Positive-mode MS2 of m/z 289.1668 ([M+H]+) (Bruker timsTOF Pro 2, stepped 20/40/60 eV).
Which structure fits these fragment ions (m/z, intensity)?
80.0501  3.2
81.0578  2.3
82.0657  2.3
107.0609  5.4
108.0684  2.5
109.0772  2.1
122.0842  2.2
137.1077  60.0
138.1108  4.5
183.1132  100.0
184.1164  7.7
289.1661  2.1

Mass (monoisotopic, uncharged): 288.1586
What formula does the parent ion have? C15H21N4O2+
What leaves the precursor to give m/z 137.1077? C7H8N2O2
Which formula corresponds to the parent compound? C15H20N4O2
Calc. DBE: 8
Q: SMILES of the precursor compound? Cc1nn(C)c(C)c1C(C)C(=O)Nc1cnccc1CO
